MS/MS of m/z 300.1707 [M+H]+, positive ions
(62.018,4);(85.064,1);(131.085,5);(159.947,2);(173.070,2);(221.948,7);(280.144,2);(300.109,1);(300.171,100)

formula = C17H21N3O2
smiles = O(C)Cc1cc(N2CCC(c3ccccc3OC)C2)ncn1
instrument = Orbitrap ID-X
collision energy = NCE 20%
